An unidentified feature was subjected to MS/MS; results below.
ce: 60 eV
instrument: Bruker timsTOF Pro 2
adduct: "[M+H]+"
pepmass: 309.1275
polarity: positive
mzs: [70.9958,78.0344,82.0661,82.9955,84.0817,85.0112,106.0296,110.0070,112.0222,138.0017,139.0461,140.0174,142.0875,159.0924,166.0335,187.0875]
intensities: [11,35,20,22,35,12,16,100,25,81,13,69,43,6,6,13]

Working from [M+H]+: M = 309.1275 - 1.0073 = 308.1202 Da.
Candidates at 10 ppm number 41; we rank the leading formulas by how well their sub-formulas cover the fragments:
C15H20N2O3S +2.5 ppm, 100%
C9H21N6O2PS +5.8 ppm, 100%
C8H17FN8O2S +7.5 ppm, 100%
C10H18F2N6OS -9.3 ppm, 90%
C8H20N8OS2 +0.2 ppm, 76%
Coverage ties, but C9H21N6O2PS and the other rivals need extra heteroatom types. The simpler C15H20N2O3S is right (+2.5 ppm; RDBE 7).
What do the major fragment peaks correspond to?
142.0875 C7H12NO2+, loss of C8H9NOS
140.0174 C6H6NOS+, loss of C9H15NO2
138.0017 C6H4NOS+, loss of C9H17NO2
110.0070 C5H4NS+, loss of C10H17NO3
84.0817 C5H10N+, loss of C10H11NO3S; tetrahydropyridinium (piperidine type)
Matched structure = methyl 1-[6-(ethylsulfanyl)pyridine-3-carbonyl]piperidine-2-carboxylate, C15H20N2O3S, c1(SCC)ccc(C(=O)N2CCCCC2C(=O)OC)cn1
